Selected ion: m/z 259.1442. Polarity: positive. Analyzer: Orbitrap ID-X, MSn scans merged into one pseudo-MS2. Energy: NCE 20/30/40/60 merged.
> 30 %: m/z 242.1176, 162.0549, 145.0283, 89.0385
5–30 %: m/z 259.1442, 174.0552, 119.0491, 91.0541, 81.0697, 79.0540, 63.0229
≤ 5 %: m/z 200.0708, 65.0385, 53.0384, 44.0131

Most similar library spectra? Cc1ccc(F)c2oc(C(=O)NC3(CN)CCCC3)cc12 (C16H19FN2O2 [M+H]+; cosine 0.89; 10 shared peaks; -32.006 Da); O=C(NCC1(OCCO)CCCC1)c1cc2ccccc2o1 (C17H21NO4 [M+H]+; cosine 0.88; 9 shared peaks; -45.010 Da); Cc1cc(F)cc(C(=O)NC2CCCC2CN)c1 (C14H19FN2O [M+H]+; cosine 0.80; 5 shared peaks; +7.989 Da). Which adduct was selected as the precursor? [M+H]+. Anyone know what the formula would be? C15H18N2O2. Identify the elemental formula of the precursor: C15H19N2O2+. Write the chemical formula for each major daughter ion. 242.1176 C15H16NO2+, 145.0283 C9H5O2+, 89.0385 C7H5+. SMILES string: NCC1CCCC1NC(=O)c1cc2ccccc2o1.
